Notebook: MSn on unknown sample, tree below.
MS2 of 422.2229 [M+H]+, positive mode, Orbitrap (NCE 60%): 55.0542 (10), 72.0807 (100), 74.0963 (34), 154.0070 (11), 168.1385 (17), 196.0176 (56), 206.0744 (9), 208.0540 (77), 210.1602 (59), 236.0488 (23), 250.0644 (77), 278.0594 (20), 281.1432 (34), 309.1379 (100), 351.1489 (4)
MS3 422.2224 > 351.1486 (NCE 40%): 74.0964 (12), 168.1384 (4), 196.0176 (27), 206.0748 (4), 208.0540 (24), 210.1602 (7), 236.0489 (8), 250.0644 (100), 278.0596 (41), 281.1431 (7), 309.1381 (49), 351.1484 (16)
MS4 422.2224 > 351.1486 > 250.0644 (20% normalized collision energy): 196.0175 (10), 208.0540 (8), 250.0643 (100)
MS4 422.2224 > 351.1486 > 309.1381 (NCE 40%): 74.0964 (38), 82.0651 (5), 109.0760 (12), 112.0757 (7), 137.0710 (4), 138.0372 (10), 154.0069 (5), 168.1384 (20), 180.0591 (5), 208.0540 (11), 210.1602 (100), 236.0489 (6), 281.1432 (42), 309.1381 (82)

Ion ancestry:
C20H32N5O3S+ -(C4H9N)-> C16H23N4O3S+ -(C5H11NO)-> C11H12N3O2S+
C20H32N5O3S+ -(C4H9N)-> C16H23N4O3S+ -(C2H2O)-> C14H21N4O2S+
{"formula": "C20H31N5O3S", "smiles": "CCCCNC(=O)C1CCN(c2nc(NC(C)=O)c(C(=O)N3CCCC3)s2)CC1", "name": "N-BUTYL-1-[4-ACETAMIDO-5-(PYRROLIDINE-1-CARBONYL)-1,3-THIAZOL-2-YL]PIPERIDINE-4-CARBOXAMIDE"}
